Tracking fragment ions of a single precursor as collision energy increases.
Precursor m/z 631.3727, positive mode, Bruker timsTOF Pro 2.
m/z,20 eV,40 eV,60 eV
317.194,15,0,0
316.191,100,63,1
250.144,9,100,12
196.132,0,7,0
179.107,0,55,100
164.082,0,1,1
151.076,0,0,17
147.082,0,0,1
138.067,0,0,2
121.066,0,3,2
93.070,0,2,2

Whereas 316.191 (C19H26NO3+) is the most intense fragment under gentle conditions, 179.107 (C11H15O2+) prevails under harsh ones.
Question: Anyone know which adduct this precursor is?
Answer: [2M+H]+
Question: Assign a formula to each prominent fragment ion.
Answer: 316.191 C19H26NO3+; 250.144 C14H20NO3+; 179.107 C11H15O2+; 151.076 C9H11O2+
Question: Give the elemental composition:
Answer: C19H25NO3
Question: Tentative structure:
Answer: COc1ccc(CC(C)NC(=O)C2CC3C=CC2C3)cc1OC
